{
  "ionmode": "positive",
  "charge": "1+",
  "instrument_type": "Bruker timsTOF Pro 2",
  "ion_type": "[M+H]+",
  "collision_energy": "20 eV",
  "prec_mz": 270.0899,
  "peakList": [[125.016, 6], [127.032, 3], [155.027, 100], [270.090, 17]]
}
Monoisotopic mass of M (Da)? 269.0819. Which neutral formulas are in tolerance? C12H8FN7 (+0.4 ppm), C14H11F4N (-0.5 ppm), C13H16ClNO3 (+2.8 ppm), C7H17ClN5O2P (+6.6 ppm); 26 CHNOPSFCl formulas within 10 ppm. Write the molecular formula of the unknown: C13H16ClNO3. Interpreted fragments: 155.027 C8H8ClO+; 125.016 C7H6Cl+. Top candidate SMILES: COc1ccc(Cl)cc1CN1CCCC1C(=O)O. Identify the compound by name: 1-[(5-chloro-2-methoxyphenyl)methyl]pyrrolidine-2-carboxylic acid.
